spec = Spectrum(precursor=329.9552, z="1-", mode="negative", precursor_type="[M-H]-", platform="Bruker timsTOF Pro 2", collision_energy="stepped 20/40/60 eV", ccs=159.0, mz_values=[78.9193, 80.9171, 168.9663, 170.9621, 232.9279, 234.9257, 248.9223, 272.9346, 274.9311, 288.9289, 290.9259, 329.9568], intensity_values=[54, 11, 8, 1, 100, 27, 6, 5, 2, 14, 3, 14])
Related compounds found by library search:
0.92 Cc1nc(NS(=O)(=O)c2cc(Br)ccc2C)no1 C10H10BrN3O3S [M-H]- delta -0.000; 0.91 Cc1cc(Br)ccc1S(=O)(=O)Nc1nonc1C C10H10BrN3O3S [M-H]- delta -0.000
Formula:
C10H10BrN3O3S
Which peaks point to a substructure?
78.9193 = bromide
Structure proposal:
Cc1ccc(Br)cc1S(=O)(=O)Nc1nonc1C
